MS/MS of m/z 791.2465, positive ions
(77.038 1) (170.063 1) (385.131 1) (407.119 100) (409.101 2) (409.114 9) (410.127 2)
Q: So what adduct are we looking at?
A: [2M+Na]+
Q: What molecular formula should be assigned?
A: C16H24N4O3S2
Q: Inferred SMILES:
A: CC(C)c1nc(CCNS(=O)(=O)c2cnn(C3CCOCC3)c2)cs1
Q: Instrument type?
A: Bruker timsTOF Pro 2
Q: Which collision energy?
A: 60 eV
Q: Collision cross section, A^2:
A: 281.7
